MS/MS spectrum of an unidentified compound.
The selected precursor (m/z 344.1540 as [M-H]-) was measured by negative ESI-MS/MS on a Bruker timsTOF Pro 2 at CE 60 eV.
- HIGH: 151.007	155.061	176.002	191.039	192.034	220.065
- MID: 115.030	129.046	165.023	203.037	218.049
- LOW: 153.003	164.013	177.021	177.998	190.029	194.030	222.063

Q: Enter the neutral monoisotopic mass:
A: 345.1608
Q: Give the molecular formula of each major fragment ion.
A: 220.065 C11H11ClN3-; 192.034 C9H7ClN3-; 191.039 C10H8ClN2-; 176.002 C8H3ClN3-; 165.023 C8H6ClN2-; 155.061 C10H7N2-; 151.007 C7H4ClN2-; 115.030 C7H3N2-
Q: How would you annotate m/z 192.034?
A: C9H7ClN3-
Q: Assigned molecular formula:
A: C19H24ClN3O
Q: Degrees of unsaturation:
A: 9
Q: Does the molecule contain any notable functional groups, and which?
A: amide; benzene ring; pyrrolidine; imidazole; aryl chloride
Q: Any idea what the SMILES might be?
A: CC1CCCC(C(=O)N2CCCC2c2nc3cc(Cl)ccc3[nH]2)C1
